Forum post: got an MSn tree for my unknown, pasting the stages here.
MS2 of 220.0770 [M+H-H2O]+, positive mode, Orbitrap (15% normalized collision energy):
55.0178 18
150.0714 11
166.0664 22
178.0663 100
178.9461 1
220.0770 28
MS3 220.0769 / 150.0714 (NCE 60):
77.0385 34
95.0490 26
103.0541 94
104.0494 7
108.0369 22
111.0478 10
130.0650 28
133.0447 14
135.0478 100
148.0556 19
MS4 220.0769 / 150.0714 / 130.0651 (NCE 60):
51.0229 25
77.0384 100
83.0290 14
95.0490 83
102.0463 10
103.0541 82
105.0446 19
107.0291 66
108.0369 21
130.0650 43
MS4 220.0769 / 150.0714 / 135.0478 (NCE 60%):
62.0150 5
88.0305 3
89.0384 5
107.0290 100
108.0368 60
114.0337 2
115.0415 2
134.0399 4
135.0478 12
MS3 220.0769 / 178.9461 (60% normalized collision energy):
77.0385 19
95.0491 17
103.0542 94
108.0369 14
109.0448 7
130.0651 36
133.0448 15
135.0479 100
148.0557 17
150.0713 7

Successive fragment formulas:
C12H11FNO2+, minus C3H2O2 gives C9H9FN+, minus FH gives C9H8N+
C12H11FNO2+, minus C3H2O2 gives C9H9FN+, minus CH3 gives C8H6FN+
Formula: C12H12FNO3
Smiles: O=C(O)CCN1C(=O)CCc2cc(F)ccc21
